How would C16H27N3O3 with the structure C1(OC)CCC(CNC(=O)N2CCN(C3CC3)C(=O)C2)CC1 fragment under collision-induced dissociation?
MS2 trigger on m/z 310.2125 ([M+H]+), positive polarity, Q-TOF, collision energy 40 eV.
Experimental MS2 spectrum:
**+++ [above 30% of base peak]** 113.1080,139.0874
**++ [5-30%]** 70.0664,82.0662,84.0693,84.0818,95.0864,96.0816
**+ [below 5%]** 111.0922,138.0930
CCS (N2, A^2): 167.4
